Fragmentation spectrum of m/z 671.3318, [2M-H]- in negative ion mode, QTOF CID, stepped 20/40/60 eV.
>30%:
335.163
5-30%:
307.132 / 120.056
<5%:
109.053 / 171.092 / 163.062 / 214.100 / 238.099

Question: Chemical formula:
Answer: C18H20N6O
Question: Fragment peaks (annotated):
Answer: 335.163 C18H19N6O-, 307.132 C16H15N6O-, 120.056 C6H6N3-, 109.053 C4H5N4-
Question: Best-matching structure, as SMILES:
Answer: Cc1c(C(=O)NC2(c3nnc[nH]3)CCC2)ccc2cnc(C3CC3)n12
Question: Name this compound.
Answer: 3-cyclopropyl-5-methyl-N-[1-(4H-1,2,4-triazol-3-yl)cyclobutyl]imidazo[1,5-a]pyridine-6-carboxamide
